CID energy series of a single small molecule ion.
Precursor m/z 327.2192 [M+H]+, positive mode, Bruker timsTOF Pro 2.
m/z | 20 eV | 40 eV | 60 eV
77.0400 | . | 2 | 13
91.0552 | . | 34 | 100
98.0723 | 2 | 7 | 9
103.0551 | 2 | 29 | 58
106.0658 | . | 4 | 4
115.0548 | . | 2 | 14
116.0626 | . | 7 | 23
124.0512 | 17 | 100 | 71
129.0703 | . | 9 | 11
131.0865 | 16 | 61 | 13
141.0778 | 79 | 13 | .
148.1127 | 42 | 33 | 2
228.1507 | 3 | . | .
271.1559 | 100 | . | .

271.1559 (C15H19N4O+) rules the low-energy spectrum, and 91.0552 (C7H7+) rules the high-energy one.
fragments: 271.1559 C15H19N4O+, 148.1127 C10H14N+, 141.0778 C5H9N4O+, 131.0865 C10H11+, 129.0703 C10H9+, 124.0512 C5H6N3O+, 116.0626 C9H8+, 115.0548 C9H7+
formula: C19H26N4O
smiles: Cc1cc(NC(=O)NCC2(c3ccccc3)CC2)n(C(C)(C)C)n1
